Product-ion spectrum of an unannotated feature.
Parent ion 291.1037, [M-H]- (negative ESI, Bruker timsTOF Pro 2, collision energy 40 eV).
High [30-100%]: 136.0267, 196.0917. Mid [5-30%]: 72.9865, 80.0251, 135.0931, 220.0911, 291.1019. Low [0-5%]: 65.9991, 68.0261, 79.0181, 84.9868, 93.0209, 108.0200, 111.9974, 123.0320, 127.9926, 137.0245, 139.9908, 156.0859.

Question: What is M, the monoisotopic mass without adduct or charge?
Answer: 292.1106
Question: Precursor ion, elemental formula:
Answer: C12H15N6OS-
Question: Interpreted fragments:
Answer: 196.0917 C9H14N3S-; 127.9926 C3H2N3OS-; 111.9974 C3H2N3S-; 80.0251 C3H2N3-
Question: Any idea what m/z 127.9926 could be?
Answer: C3H2N3OS-
Question: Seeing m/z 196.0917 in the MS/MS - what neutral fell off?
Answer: C3HN3O
Question: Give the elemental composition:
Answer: C12H16N6OS
Question: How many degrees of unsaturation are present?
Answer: 8
Question: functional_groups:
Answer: amide
Question: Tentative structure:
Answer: O=C(Nc1nnc(CC2CCCCC2)s1)c1c[nH]nn1
Question: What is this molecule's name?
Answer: N-[5-(cyclohexylmethyl)-1,3,4-thiadiazol-2-yl]-1H-1,2,3-triazole-4-carboxamide
